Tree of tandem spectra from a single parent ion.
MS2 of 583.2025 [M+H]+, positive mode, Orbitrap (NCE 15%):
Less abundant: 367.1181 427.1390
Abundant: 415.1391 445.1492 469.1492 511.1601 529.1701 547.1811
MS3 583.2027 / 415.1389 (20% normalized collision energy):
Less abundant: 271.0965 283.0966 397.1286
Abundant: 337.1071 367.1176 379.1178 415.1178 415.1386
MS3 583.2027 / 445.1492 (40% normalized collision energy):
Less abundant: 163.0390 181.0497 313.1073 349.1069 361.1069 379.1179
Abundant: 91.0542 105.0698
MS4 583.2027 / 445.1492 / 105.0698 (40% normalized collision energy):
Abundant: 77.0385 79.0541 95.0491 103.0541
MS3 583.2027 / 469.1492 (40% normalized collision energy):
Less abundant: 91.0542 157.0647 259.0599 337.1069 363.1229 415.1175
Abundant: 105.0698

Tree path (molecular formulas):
C27H35O14+, minus C5H12O6 gives C22H23O8+
C27H35O14+, minus C4H10O5 gives C23H25O9+, minus C15H16O9 gives C8H9+
C27H35O14+, minus C2H10O5 gives C25H25O9+
{"formula": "C27H34O14", "class": "Chalcones and dihydrochalcones", "smiles": "O=C(CCc1ccccc1)c1c(O)c(C2OC(CO)C(O)C(O)C2O)c(O)c(C2OC(CO)C(O)C(O)C2O)c1O"}
